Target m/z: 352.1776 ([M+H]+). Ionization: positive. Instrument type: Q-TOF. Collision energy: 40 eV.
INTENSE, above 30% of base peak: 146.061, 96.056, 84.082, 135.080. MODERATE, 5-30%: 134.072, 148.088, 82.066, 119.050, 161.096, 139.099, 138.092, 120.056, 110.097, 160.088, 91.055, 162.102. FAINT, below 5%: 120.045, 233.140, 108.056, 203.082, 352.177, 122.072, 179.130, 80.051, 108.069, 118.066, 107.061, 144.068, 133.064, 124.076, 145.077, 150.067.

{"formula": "C19H21N5O2", "name": "2-[(1-oxo-1-{4-[(pyridazin-3-yl)amino]piperidin-1-yl}propan-2-yl)oxy]benzonitrile", "smiles": "CC(Oc1ccccc1C#N)C(=O)N1CCC(Nc2cccnn2)CC1"}
